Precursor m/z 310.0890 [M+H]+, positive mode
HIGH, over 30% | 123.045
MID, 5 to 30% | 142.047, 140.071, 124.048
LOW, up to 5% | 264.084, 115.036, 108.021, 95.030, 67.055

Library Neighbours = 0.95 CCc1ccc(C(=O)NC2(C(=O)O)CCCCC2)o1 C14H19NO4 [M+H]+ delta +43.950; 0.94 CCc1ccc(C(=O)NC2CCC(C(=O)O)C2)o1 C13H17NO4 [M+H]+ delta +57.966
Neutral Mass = 309.0813
Candidate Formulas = C15H13F2NO4 (+1.5 ppm), C9H17FN5O2PS (-2.4 ppm), C10H17ClFN5OS (-3.0 ppm), C13H18F3NS2 (-5.0 ppm), C12H17F2NO4S (-9.4 ppm); 51 CHNOPSFCl formulas within 10 ppm
Formula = C15H13F2NO4
Fragments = 264.084 C14H12F2NO2+, 142.047 C7H6F2N+, 140.071 C7H10NO2+
Smiles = CCc1ccc(C(=O)NC(C(=O)O)c2ccc(F)c(F)c2)o1
Name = 2-(3,4-difluorophenyl)-2-[(5-ethylfuran-2-yl)formamido]acetic acid
Instrument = Bruker timsTOF Pro 2
Collision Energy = stepped 20/40/60 eV
Ccs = 168.4
